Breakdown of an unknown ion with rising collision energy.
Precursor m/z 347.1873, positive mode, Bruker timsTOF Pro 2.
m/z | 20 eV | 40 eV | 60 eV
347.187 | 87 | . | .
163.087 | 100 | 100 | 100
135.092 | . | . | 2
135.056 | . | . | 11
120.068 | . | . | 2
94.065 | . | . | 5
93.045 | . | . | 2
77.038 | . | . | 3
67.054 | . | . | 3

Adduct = [M+H]+
Fragments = 163.087 C9H11N2O+; 135.056 C7H7N2O+
Formula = C21H22N4O
Smiles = Cn1nc(C(=O)Nc2ccccc2Cc2cccnc2)c2c1CCCC2
Name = 1-methyl-N-{2-[(pyridin-3-yl)methyl]phenyl}-4,5,6,7-tetrahydro-1H-indazole-3-carboxamide
